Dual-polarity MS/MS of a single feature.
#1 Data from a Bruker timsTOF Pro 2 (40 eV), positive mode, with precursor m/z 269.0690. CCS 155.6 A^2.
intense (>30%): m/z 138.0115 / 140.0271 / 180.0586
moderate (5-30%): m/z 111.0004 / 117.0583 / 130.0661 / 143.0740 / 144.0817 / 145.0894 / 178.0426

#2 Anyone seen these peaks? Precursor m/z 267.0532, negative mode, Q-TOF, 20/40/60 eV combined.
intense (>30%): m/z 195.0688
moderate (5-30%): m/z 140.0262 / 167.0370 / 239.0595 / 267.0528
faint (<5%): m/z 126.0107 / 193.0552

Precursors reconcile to 268.0617 from 269.0690 as [M+H]+; 268.0605 from 267.0532 as [M-H]-.
Determine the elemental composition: C12H13ClN2O3
Fragment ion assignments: from the [M+H]+ precursor, 180.0586 C10H11ClN+; 178.0426 C10H9ClN+; 140.0271 C7H7ClN+; 138.0115 C7H5ClN+; 111.0004 C6H4Cl+
Give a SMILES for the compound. O=C(O)C(=O)NC1CCN(c2ccccc2Cl)C1
